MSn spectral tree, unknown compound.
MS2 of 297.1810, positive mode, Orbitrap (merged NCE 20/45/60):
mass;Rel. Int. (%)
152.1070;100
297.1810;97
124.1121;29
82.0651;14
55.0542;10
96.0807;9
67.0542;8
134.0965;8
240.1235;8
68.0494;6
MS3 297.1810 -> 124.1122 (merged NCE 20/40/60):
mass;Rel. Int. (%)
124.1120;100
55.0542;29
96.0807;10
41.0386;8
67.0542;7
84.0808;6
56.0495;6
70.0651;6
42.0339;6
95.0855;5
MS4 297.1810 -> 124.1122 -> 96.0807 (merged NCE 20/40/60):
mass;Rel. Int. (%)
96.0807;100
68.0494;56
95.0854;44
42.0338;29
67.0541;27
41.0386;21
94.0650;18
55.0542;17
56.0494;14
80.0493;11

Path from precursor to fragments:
C15H25N2O4+ -(C7H11NO4)-> C8H14N+ -(C2H4)-> C6H10N+
Question: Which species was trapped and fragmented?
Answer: [M+H]+
Question: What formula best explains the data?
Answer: C15H24N2O4
Question: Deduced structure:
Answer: COC(=O)C1CC(O)CN1C(=O)C1CCN(C2CC2)CC1
